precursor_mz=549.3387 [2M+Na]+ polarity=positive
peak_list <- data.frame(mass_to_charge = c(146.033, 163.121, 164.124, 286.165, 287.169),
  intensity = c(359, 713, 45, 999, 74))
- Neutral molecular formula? C13H21N5O
- What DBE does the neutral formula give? 6
- Output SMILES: Cn1ccc(NC(=O)N2CCN(CC3CC3)CC2)n1
- Which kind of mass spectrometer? Bruker timsTOF Pro 2
- Collision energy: 40 eV
- Collision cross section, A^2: 252.5
